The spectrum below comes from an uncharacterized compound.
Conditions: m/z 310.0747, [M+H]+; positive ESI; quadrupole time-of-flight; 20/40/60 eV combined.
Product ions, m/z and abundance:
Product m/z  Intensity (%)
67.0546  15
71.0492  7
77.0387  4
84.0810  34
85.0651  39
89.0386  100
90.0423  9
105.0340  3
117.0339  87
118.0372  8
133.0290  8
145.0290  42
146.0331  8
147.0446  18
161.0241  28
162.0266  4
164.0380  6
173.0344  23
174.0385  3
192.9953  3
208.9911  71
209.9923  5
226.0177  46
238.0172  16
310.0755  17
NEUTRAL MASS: 309.0671
PRECURSOR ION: C14H16NO5S+
FRAGMENTS: 226.0177 C9H8NO4S+, 208.9911 C9H5O4S+, 117.0339 C8H5O+
FORMULA: C14H15NO5S
RDBE: 8
SMILES: O=c1ccc2cc(S(=O)(=O)NCC3CCCO3)ccc2o1
